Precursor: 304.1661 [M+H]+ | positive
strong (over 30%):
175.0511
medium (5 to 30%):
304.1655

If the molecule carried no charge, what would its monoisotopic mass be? 303.1583. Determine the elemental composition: C16H21N3O3. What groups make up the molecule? amide; benzene ring; imidazole. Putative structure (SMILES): CCN(CC1CCCO1)C(=O)c1ccc2c(c1)[nH]c(=O)n2C. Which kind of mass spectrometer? Bruker timsTOF Pro 2. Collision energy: 20 eV.
